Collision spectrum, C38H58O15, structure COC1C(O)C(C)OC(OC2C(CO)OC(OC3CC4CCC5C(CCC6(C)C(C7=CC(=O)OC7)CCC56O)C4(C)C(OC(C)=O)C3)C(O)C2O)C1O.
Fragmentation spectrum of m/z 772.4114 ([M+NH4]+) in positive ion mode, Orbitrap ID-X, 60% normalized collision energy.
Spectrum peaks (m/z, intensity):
m/z: 81.0696 Int.: 422 (C6H9+), m/z: 85.0281 Int.: 309 (C4H5O2+), m/z: 85.0645 Int.: 377 (C5H9O+), m/z: 87.0438 Int.: 342 (C4H7O2+), m/z: 91.0540 Int.: 333 (C7H7+), m/z: 93.0697 Int.: 474 (C7H9+), m/z: 95.0853 Int.: 318 (C7H11+), m/z: 105.0697 Int.: 581 (C8H9+), m/z: 107.0854 Int.: 342 (C8H11+), m/z: 119.0854 Int.: 616 (C9H11+), m/z: 131.0854 Int.: 256 (C10H11+), m/z: 133.1012 Int.: 537 (C10H13+), m/z: 145.1012 Int.: 283 (C11H13+), m/z: 147.1168 Int.: 372 (C11H15+), m/z: 159.1170 Int.: 470 (C12H15+), m/z: 175.1485 Int.: 999 (C13H19+)
